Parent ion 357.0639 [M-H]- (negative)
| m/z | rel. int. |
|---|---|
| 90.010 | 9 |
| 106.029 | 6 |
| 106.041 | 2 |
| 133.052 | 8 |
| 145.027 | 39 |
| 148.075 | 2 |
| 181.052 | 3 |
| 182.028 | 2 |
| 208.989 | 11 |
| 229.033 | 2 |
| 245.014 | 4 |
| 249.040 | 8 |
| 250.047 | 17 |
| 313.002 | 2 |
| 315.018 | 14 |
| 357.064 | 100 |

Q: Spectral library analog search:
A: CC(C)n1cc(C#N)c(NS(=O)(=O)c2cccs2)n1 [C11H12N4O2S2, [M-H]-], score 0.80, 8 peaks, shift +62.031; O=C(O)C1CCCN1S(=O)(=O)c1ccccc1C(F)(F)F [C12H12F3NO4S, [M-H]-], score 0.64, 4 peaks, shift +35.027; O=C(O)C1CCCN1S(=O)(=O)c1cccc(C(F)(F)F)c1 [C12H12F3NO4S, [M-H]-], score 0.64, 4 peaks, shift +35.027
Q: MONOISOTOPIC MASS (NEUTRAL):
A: 358.0711
Q: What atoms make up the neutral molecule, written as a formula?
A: C14H13F3N4O2S
Q: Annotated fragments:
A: 315.018 C11H6F3N4O2S-, 245.014 C10H5N4O2S-, 208.989 C7H4F3O2S-, 145.027 C7H4F3-, 133.052 C6H5N4-, 90.010 C4N3-
Q: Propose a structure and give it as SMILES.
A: CC(C)n1cc(C#N)c(NS(=O)(=O)c2ccccc2C(F)(F)F)n1
Q: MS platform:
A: Bruker timsTOF Pro 2
Q: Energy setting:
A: stepped 20/40/60 eV
Q: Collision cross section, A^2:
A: 173.4
